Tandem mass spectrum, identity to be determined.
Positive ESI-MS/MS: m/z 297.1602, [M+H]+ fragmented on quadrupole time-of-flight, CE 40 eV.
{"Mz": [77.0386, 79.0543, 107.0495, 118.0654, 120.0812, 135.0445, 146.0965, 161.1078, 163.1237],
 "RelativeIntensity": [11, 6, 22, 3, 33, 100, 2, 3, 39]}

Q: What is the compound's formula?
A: C18H20N2O2
Q: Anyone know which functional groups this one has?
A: amide; phenol; aniline nitrogen; benzene ring; piperazine
Q: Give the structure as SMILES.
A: Cc1ccc(O)c(C(=O)N2CCN(c3ccccc3)CC2)c1
